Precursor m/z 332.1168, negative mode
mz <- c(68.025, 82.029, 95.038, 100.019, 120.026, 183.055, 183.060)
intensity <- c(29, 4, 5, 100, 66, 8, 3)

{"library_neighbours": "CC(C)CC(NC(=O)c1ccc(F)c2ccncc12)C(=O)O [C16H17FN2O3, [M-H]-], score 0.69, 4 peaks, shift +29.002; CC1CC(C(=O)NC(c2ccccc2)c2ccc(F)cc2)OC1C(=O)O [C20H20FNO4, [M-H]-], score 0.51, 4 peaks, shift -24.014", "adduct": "[M+HCOO]-", "formula": "C14H14FN5O", "precursor_ion": "C15H15FN5O3-", "fragments": "183.055 C11H7N2O-; 120.026 C7H3FN-; 100.019 C7H2N-; 82.029 C4H4NO-; 68.025 C2H2N3-", "smiles": "N#Cc1ccc(N2CCC(O)(Cn3ccnn3)C2)c(F)c1", "instrument": "Bruker timsTOF Pro 2", "collision_energy": "60 eV", "ccs": "174.1"}
